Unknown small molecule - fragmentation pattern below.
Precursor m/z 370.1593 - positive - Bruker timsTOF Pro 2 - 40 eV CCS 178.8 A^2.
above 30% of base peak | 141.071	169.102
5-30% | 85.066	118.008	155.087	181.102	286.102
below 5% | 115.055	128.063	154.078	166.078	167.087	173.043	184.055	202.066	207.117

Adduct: [M+H]+
Formula: C20H23N3O2S
Smiles: O=c1[nH]nc(SCCCc2cccc3ccccc23)n1CC1CCCO1
